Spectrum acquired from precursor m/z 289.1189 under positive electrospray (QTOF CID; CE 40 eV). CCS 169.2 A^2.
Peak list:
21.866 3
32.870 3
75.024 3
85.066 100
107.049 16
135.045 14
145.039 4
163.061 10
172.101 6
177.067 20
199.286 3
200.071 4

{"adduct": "[M+H]+", "precursor_ion": "C15H17N2O4+", "formula": "C15H16N2O4", "groups": "ester, methoxy, benzene ring", "smiles": "COC(=O)c1ccc(-c2noc(C3CCOCC3)n2)cc1", "name": "methyl 4-[5-(oxan-4-yl)-1,2,4-oxadiazol-3-yl]benzoate"}
